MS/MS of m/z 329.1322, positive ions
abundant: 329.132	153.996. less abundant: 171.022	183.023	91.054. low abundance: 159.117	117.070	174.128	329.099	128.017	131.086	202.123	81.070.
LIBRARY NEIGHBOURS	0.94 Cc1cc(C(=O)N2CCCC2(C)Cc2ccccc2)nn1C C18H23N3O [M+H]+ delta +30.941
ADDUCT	[M+H]+
FORMULA	C18H20N2O2S
FRAGMENTS	183.023 C7H7N2O2S+, 171.022 C6H7N2O2S+, 153.996 C6H4NO2S+
DIAGNOSTIC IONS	91.054 = benzyl/tropylium
GROUPS	amide; benzene ring; pyrrolidine; thiophene
SMILES	NC(=O)c1csc(C(=O)N2CCCC2CCc2ccccc2)c1
INSTRUMENT	Orbitrap ID-X
COLLISION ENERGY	NCE 20%
